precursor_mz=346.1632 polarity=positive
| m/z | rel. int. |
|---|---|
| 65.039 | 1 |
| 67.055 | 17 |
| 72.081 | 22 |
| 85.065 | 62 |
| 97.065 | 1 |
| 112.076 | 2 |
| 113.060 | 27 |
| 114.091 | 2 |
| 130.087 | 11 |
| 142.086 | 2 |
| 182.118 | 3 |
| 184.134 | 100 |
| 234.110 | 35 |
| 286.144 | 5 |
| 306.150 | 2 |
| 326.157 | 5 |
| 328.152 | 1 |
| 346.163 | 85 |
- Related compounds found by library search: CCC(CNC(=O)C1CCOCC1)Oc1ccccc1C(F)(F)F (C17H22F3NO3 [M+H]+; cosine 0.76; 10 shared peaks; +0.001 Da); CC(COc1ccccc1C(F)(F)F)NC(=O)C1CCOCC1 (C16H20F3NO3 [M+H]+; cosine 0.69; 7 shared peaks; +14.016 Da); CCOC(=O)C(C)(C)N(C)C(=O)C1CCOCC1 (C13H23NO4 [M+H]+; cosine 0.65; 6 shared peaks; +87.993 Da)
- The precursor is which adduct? [M+H]+
- Formula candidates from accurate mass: C17H22F3NO3 (+2.2 ppm), C23H23NS (+2.3 ppm), C10H25F2N7S2 (-6.3 ppm), C16H24FNO6 (-8.2 ppm); 52 CHNOPSFCl formulas within 10 ppm
- Predicted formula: C17H22F3NO3
- Key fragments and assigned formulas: 234.110 C11H15F3NO+; 184.134 C10H18NO2+; 113.060 C6H9O2+; 85.065 C5H9O+; 72.081 C4H10N+
- Which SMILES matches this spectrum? CCC(CNC(=O)C1CCOCC1)Oc1cccc(C(F)(F)F)c1
- Identify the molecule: N-{2-[3-(trifluoromethyl)phenoxy]butyl}oxane-4-carboxamide
- Which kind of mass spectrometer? Bruker timsTOF Pro 2
- Energy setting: stepped 20/40/60 eV
- Collision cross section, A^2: 178.6
